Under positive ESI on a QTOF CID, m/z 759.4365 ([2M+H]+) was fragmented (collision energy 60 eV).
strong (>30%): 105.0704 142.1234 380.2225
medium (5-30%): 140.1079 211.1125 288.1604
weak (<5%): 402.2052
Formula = C24H29NO3
Name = 2-{3-[(3-methylphenyl)methoxy]phenyl}-1-{7-oxa-2-azaspiro[4.5]decan-2-yl}ethan-1-one
Smiles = Cc1cccc(COc2cccc(CC(=O)N3CCC4(CCCOC4)C3)c2)c1
